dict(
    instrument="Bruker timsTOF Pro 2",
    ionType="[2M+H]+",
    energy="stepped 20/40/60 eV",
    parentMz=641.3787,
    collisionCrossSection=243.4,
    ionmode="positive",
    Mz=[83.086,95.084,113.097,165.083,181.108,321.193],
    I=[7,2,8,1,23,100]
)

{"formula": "C16H24N4O3", "fragments": "321.193 C16H25N4O3+, 181.108 C8H13N4O+, 113.097 C7H13O+", "smiles": "C1(C(=O)N2CCN(c3ccc(=O)[nH]n3)CC2)OCCC1C(C)C", "name": "6-{4-[(2R,3R)-3-(propan-2-yl)oxolane-2-carbonyl]piperazin-1-yl}-2,3-dihydropyridazin-3-one"}
